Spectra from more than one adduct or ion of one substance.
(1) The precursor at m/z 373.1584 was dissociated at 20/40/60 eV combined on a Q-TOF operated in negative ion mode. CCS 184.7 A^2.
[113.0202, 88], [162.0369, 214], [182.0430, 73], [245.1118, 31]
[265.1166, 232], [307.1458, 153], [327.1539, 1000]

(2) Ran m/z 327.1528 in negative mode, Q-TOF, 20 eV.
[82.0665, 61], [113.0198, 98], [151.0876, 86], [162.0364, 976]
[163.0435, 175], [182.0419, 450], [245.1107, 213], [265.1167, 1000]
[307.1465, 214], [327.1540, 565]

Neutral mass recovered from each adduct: 328.1602 from 373.1584 as [M+HCOO]-, 328.1601 from 327.1528 as [M-H]-.
Deduce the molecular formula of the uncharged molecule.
C16H22F2N2O3
Fragment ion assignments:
from the [M-H]- precursor, 307.1465 C16H20FN2O3-; 265.1167 C14H15F2N2O-; 245.1107 C11H15F2N2O2-; 182.0419 C9H6F2NO-; 162.0364 C9H5FNO-
Predicted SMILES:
CC(NC(=O)N1CCCC(OCCO)C1)c1cccc(F)c1F
What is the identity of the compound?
N-[1-(2,3-difluorophenyl)ethyl]-3-(2-hydroxyethoxy)piperidine-1-carboxamide
